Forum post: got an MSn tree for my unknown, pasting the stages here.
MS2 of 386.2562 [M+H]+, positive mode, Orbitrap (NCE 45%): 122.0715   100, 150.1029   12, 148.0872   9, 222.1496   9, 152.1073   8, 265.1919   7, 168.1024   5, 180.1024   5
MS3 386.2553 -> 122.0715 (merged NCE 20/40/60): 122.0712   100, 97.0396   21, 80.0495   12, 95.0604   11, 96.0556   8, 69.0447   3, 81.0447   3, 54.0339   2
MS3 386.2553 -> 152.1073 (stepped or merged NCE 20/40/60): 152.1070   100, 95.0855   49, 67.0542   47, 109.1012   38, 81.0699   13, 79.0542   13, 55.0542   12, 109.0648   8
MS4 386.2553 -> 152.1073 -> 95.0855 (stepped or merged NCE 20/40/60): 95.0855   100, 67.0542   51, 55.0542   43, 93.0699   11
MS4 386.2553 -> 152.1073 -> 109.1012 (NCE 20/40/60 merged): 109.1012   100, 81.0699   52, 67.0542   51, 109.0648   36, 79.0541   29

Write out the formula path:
C21H32N5O2+ -(C15H24N2O2)-> C6H8N3+
C21H32N5O2+ -(C12H18N4O)-> C9H14NO+ -(C2H3NO)-> C7H11+
C21H32N5O2+ -(C12H18N4O)-> C9H14NO+ -(CHNO)-> C8H13+
1. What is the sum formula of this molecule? C21H31N5O2
2. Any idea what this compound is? buspirone
3. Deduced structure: O=C1CC2(CCCC2)CC(=O)N1CCCCN1CCN(c2ncccn2)CC1
